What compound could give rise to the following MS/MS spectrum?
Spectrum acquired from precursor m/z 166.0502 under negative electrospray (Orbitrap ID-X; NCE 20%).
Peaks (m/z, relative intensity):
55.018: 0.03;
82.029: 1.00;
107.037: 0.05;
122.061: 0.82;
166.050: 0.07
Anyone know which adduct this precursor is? [M-H]-
MONOISOTOPIC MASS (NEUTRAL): 167.0582
Precursor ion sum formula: C8H8NO3-
Exercise: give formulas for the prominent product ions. 122.061 C7H8NO-; 107.037 C6H5NO-; 82.029 C4H4NO-
Annotation, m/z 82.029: C4H4NO-
From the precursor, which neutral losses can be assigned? CO2 (carbon dioxide) to 122.061
Which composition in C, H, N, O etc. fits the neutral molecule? C8H9NO3
What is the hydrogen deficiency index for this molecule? 5
Groups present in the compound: carboxylic acid
Top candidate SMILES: Cc1onc(C2CC2)c1C(=O)O
What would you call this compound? 3-cyclopropyl-5-methyl-1,2-oxazole-4-carboxylic acid
